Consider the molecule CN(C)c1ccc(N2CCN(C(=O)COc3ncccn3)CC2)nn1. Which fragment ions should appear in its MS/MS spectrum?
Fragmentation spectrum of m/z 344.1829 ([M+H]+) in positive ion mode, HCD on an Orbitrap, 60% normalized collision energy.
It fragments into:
strong (>30%): 109.0393 [C5H5N2O+] 151.0975 [C7H11N4+] 163.0975 [C8H11N4+] 165.1132 [C8H13N4+] 206.1399 [C10H16N5+] 208.1557 [C10H18N5+]
medium (5-30%): 68.0491 [C4H6N+] 70.0648 [C4H8N+] 82.0648 [C5H8N+] 83.0600 [C4H7N2+] 97.0393 [C4H5N2O+] 120.0553 [C6H6N3+] 122.0709 [C6H8N3+] 124.0865 [C6H10N3+] 137.0342 [C6H5N2O2+] 139.0975 [C6H11N4+] 177.1133 [C9H13N4+] 178.1085 [C8H12N5+] 189.1133 [C10H13N4+] 190.1085 [C9H12N5+]
